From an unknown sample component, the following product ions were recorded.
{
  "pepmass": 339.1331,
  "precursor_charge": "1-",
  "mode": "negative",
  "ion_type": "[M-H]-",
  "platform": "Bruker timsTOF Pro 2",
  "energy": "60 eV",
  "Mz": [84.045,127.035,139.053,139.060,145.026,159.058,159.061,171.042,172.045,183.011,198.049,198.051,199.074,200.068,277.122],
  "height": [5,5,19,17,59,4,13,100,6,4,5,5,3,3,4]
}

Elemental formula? C17H19F3N2O2
Structure, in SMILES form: NC(=O)C1(C(=O)NCC2(c3cccc(C(F)(F)F)c3)CCC2)CC1
Q: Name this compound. N1-({1-[3-(trifluoromethyl)phenyl]cyclobutyl}methyl)cyclopropane-1,1-dicarboxamide
